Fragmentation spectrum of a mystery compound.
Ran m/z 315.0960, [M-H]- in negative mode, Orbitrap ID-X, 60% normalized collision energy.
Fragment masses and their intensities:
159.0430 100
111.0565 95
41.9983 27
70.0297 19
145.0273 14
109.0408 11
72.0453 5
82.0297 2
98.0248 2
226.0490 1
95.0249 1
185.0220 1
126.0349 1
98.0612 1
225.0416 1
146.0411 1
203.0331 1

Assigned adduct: [M-H]-. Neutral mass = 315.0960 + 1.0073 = 316.1033 Da.
Mass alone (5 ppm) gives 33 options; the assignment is C14H15F3N2O3, error -0.6 ppm, RDBE 7.
Main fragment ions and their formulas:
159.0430 C8H6F3-, loss of C6H8N2O3
145.0273 C7H4F3-, loss of C7H10N2O3
111.0565 C5H7N2O-, loss of C9H7F3O2
109.0408 C5H5N2O-, loss of C9H9F3O2
72.0453 C3H6NO-, loss of C11H8F3NO2
70.0297 C3H4NO-, loss of C11H10F3NO2
41.9983 CNO-, loss of C13H14F3NO2; cyanate
Which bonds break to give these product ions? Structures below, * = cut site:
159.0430 *Cc1cccc(C(F)(F)F)c1
145.0273 *c1cccc(C(F)(F)F)c1
72.0453 *CCNC(*)=O
70.0297 *CCNC(*)=O
Our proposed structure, O=C(O)CC1C(=O)NCCN1Cc1cccc(C(F)(F)F)c1, matches the formula C14H15F3N2O3.
